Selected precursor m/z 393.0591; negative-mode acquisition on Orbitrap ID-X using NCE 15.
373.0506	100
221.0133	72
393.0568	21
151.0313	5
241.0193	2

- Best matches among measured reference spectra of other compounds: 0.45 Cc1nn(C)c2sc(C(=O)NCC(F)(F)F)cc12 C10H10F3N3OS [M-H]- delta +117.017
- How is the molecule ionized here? [M-H]-
- Candidate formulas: C17H22Cl2FO3P (-1.0 ppm), C15H12F2N6O3S (+1.0 ppm), C12H17Cl2FN8S (+1.5 ppm), C10H16F2N2O12 (-1.9 ppm); 106 CHNOPSFCl formulas within 5 ppm
- Give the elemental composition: C15H12F2N6O3S
- DBE: 12
- What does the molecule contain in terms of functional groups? aniline nitrogen, sulfonamide, benzene ring, aryl fluoride
- Structure, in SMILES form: Nc1nc(Nc2ccc(S(N)(=O)=O)cc2)nn1C(=O)c1c(F)cccc1F
